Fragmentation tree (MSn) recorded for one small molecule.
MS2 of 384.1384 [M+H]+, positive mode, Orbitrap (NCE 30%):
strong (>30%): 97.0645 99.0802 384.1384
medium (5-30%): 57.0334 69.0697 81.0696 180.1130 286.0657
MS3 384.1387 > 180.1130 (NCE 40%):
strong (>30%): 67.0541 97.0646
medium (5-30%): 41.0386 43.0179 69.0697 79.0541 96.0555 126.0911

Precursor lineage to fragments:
C17H23FN3O4S+ -(C8H9FO3S)-> C9H14N3O+
{"formula": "C17H22FN3O4S", "smiles": "CCOc1ccc(S(=O)(=O)Nc2cnn(CC3CCOCC3)c2)cc1F"}
